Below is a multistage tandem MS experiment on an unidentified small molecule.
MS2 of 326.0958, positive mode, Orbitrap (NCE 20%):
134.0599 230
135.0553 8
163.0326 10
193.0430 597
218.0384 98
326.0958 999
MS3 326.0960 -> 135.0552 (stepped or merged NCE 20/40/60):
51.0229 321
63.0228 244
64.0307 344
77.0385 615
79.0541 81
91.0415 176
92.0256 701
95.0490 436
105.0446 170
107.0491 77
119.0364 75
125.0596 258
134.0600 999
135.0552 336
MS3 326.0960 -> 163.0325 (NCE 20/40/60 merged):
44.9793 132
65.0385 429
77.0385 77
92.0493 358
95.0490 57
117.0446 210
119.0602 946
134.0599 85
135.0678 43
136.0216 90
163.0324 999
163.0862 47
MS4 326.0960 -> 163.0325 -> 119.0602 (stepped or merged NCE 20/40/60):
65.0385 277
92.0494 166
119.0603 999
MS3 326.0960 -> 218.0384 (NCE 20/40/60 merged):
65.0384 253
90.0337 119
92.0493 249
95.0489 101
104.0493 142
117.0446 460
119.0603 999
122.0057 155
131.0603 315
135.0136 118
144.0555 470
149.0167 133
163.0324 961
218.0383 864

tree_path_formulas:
C17H16N3O2S+ -(C9H9NO2)-> C8H7N2S+ -(CS)-> C7H7N2+
C17H16N3O2S+ -(C7H8O)-> C10H8N3OS+
ADDUCT: [M+H]+
FORMULA: C17H15N3O2S
SMILES: COc1ccc(C=NN=C2SCC(=O)N2c2ccccc2)cc1
NAME: 4-methoxybenzaldehyde (4-oxo-3-phenyl-1,3-thiazolidin-2-ylidene)hydrazone
